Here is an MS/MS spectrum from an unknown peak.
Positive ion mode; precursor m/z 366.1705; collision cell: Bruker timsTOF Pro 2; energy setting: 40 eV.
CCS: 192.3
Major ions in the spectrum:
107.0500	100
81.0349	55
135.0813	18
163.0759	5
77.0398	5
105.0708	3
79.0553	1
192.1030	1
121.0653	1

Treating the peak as [M+H]+ leaves a neutral of 366.1705 - 1.0073 = 365.1632 Da.
Neutral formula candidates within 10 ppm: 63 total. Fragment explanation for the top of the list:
C15H23N7O2S -0.5 ppm, 100%
C22H23NO4 +1.4 ppm, 100%
C19H24FNO5 -1.7 ppm, 100%
C12H21F2N7O4 +2.5 ppm, 100%
C17H24ClN5O2 +3.8 ppm, 100%
Fragment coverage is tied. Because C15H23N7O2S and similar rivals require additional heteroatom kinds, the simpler C22H23NO4 is chosen (+1.4 ppm; RDBE 12).
Fragment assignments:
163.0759 C10H11O2+, loss of C12H13NO2
135.0813 C9H11O+, loss of C13H13NO3
107.0500 C7H7O+, loss of C15H17NO3; hydroxybenzyl
105.0708 C8H9+, loss of C14H15NO4
81.0349 C5H5O+, loss of C17H19NO3
77.0398 C6H5+, loss of C16H19NO4; phenyl
With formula C22H23NO4, the structure that explains the spectrum is Cc1ccc(C)c(OCC(=O)N(Cc2ccc(O)cc2)Cc2ccco2)c1.
